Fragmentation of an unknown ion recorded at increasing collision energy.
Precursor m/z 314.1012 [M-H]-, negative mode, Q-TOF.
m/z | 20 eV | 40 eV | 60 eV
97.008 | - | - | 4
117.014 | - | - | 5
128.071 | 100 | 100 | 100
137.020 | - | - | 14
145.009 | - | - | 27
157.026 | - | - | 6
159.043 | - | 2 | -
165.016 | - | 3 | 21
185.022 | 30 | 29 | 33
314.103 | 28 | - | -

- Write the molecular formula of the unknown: C15H16F3NO3
- SMILES: O=C(O)C1CCCN(C(=O)Cc2ccc(C(F)(F)F)cc2)C1
- Name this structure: 1-{2-[4-(trifluoromethyl)phenyl]acetyl}piperidine-3-carboxylic acid
